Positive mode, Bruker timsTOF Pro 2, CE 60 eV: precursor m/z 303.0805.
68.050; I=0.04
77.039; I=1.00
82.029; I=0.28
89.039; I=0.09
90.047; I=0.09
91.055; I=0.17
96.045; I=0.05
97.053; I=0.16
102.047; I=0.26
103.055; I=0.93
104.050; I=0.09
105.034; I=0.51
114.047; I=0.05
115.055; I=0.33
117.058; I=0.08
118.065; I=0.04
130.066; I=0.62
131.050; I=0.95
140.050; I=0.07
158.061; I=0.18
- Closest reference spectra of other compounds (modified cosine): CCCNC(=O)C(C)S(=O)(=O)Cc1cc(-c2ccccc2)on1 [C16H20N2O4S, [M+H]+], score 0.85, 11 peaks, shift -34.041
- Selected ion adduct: [M+H]+
- Neutral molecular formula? C15H14N2O3S
- Fragment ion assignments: 158.061 C10H8NO+, 130.066 C9H8N+, 97.053 C5H7NO+, 82.029 C4H4NO+, 77.039 C6H5+
- Diagnostic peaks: 77.039 = phenyl
- Annotated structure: Cc1cc(CS(=O)Cc2cc(-c3ccccc3)on2)no1
